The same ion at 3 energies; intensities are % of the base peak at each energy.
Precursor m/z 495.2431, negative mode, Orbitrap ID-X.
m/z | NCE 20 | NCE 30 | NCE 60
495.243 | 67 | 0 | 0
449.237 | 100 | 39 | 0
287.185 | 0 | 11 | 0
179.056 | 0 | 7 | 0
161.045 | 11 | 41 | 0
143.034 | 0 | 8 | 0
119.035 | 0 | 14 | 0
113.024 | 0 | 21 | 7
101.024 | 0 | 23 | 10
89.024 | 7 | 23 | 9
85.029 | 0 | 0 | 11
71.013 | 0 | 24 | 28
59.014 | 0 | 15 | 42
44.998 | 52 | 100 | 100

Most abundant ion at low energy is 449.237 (C21H37O10-); at high energy it is 44.998 (CHO2-).
{"adduct": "[M+HCOO]-", "fragments": "449.237 C21H37O10-; 287.185 C15H27O5-; 161.045 C6H9O5-; 119.035 C4H7O4-; 113.024 C5H5O3-; 101.024 C4H5O3-; 89.024 C3H5O3-; 85.029 C4H5O2-", "formula": "C21H38O10", "np_class": "Terpenoids / Sesquiterpenoids", "smiles": "CC(C)(OC1OC(CO)C(O)C(O)C1O)C1CCC(O)(CO)C2CC(O)C(C)(O)C2C1", "name": "Atractyloside B"}
